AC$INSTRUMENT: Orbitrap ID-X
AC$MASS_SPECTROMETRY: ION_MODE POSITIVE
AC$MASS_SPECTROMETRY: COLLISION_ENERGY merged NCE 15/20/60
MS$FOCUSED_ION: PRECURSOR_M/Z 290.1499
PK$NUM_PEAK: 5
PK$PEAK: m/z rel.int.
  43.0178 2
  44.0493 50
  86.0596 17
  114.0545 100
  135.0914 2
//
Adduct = [M+H]+
Formula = C15H19N3O3
Smiles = CC(=O)N(C)CC(=O)N1c2ccccc2NC(=O)CC1C
